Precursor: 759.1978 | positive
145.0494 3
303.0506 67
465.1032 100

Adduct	[M+H]+
Formula	C32H38O21
Fragments	465.1032 C21H21O12+; 303.0506 C15H11O7+
Smiles	O=c1c(OC2OC(CO)C(O)C(OC3OC(CO)C(O)C(O)C3OC3OCC(O)C(O)C3O)C2O)c(-c2ccc(O)c(O)c2)oc2cc(O)cc(O)c12
Instrument	Orbitrap ID-X
Collision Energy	15% (normalized)
